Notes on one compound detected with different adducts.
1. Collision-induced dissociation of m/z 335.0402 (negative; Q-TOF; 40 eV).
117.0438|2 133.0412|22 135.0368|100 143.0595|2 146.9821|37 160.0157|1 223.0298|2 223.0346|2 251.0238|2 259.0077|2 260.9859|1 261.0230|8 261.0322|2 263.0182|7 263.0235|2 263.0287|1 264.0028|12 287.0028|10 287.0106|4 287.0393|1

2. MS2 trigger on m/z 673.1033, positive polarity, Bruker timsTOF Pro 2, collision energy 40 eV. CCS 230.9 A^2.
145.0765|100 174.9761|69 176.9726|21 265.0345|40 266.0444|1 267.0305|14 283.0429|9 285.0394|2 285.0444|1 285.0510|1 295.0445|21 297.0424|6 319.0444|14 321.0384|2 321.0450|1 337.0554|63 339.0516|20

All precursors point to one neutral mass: 336.0475 from 335.0402 as [M-H]-, 336.0480 from 673.1033 as [2M+H]+.
1. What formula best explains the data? C16H11ClF2N2O2
2. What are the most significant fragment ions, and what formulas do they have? from the [2M+H]+ precursor, 319.0444 C16H10ClF2N2O+, 295.0445 C14H10ClF2N2O+, 174.9761 C7H2ClF2O+, 145.0765 C9H9N2+
3. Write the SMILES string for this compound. c1ccc2c(c1)N(C(=O)c1ccc(F)c(Cl)c1F)CCC(=O)N2
